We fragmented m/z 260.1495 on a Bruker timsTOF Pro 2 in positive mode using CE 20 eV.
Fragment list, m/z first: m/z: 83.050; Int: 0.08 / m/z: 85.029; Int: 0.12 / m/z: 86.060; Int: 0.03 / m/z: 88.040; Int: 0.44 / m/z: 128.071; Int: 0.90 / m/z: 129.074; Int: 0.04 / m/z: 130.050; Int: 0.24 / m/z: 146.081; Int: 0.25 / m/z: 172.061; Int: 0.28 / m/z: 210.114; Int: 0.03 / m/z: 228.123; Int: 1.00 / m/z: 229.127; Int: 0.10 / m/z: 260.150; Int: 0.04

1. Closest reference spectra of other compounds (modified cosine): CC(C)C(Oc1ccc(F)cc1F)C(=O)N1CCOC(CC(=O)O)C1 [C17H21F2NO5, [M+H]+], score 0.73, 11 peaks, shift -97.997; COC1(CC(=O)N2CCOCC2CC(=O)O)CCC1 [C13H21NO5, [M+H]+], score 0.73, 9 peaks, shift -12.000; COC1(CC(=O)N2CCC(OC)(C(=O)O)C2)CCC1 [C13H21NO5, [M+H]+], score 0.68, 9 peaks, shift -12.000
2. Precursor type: [M+H]+
3. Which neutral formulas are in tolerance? C12H21NO5 (+1.0 ppm), C13H25NS2 (-2.4 ppm), C13H17N5O (-4.2 ppm), C13H22FNOS (+6.2 ppm); 6 CHNOPSFCl formulas within 10 ppm
4. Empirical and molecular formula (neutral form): C12H21NO5
5. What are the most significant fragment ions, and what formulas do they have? 228.123 C11H18NO4+; 172.061 C7H10NO4+; 146.081 C6H12NO3+; 128.071 C6H10NO2+; 88.040 C3H6NO2+
6. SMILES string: COC(C)(C)CC(=O)N1CCOC(CC(=O)O)C1
7. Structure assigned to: 2-[4-(3-methoxy-3-methylbutanoyl)morpholin-2-yl]acetic acid
